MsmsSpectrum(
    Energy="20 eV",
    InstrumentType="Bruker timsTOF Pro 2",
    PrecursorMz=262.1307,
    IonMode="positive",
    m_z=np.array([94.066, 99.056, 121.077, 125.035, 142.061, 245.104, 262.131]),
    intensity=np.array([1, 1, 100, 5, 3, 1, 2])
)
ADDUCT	[M+H]+
CANDIDATE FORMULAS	C12H15N5O2 (+3.3 ppm), C11H20ClN3O2 (-3.8 ppm), C12H23NOS2 (+5.0 ppm), C9H19ClF3N3 (+5.6 ppm), C11H19NO6 (+8.4 ppm); 12 CHNOPSFCl formulas within 10 ppm
FORMULA	C12H15N5O2
SMILES	Cn1cc(C(=O)NC2CCCc3cn[nH]c32)[nH]c1=O
